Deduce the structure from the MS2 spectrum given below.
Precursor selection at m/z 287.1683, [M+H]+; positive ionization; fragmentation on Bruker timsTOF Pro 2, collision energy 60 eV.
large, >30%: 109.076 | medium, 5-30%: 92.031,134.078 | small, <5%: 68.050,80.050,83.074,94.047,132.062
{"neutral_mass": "286.1605", "precursor_ion": "C13H21F2N4O+", "fragments": "134.078 C6H10F2N+; 109.076 C6H9N2+; 92.031 C3H4F2N+; 68.050 C4H6N+", "formula": "C13H20F2N4O", "rdbe": "5", "groups": "amide, tertiary amine, pyrrolidine, pyrazole", "smiles": "Cc1n[nH]c(C)c1CC(=O)NC1CCN(CC(F)F)C1"}
